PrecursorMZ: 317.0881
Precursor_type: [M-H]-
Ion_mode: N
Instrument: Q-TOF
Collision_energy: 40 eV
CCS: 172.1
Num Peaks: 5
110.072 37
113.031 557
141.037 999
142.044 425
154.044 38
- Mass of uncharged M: 318.0951
- Which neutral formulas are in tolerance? C7H17ClF2N8S (+0.1 ppm), C15H15FN4OS (+1.0 ppm), C11H20F2O6S (+1.6 ppm), C11H23FO5S2 (-5.4 ppm), C17H18O4S (+8.8 ppm); 66 CHNOPSFCl formulas within 10 ppm
- what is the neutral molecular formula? C15H15FN4OS
- Rings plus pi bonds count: 10
- SMILES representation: CCCc1nnc(SCc2ncc(-c3ccc(F)cc3)o2)[nH]1
